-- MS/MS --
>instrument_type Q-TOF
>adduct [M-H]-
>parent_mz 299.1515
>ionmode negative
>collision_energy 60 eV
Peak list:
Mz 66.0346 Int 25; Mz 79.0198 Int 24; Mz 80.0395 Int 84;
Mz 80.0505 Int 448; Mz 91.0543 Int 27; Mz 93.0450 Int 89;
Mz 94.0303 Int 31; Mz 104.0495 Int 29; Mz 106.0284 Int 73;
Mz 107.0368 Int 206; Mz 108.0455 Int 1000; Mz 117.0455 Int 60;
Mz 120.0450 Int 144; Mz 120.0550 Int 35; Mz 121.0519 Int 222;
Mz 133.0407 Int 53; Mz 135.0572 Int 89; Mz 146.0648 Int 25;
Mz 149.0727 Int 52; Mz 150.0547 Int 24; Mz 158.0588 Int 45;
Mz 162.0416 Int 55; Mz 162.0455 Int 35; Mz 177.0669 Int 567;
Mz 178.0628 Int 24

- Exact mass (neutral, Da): 300.1586
- Formula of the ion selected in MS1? C16H19N4O2-
- Major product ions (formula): 177.0669 C9H9N2O2-; 135.0572 C7H7N2O-; 120.0450 C7H6NO-; 108.0455 C6H6NO-; 106.0284 C6H4NO-; 93.0450 C5H5N2-; 80.0505 C5H6N-; 80.0395 C4H4N2-
- What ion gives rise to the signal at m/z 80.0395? C4H4N2-
- Which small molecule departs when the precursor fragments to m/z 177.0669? C7H10N2
- Empirical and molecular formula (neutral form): C16H20N4O2
- rdbe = 9
- What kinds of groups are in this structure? amide, pyridine, imidazole
- Structure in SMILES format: Cc1cc(C(=O)N(C)CC2CCc3nccn3C2)cc(O)n1
